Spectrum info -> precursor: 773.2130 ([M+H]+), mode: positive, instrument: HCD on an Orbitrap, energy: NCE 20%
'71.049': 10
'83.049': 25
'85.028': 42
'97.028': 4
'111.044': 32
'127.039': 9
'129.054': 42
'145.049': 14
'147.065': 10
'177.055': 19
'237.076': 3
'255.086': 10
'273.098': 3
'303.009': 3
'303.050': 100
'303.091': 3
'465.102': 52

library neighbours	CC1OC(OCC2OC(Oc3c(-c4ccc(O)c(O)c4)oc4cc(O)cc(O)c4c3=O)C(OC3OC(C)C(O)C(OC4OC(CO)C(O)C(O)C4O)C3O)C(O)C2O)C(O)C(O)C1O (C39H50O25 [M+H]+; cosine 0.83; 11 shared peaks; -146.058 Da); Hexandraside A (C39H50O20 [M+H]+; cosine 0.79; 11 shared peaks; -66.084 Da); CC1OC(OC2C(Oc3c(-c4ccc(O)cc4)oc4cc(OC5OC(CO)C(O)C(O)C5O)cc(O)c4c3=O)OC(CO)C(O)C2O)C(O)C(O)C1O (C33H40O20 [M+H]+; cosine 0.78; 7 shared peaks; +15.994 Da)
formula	C33H40O21
class	Phenylpropanoids and polyketides > Flavonoids > Flavonoid glycosides
smiles	CC1OC(Oc2c(-c3ccc(O)c(O)c3)oc3cc(OC4OC(CO)C(O)C(O)C4O)cc(O)c3c2=O)C(O)C(O)C1OC1OC(CO)C(O)C(O)C1O
